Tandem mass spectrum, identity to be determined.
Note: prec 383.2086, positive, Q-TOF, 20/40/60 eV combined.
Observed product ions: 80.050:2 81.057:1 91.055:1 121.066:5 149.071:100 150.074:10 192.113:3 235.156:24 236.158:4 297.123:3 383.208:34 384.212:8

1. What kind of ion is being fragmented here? [M+H]+
2. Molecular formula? C21H26N4O3
3. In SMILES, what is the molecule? COc1cccc(CC(=O)N2CCN(C(=O)c3cc(C4CC4)n(C)n3)CC2)c1
4. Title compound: 1-[4-(5-cyclopropyl-1-methyl-1H-pyrazole-3-carbonyl)piperazin-1-yl]-2-(3-methoxyphenyl)ethan-1-one
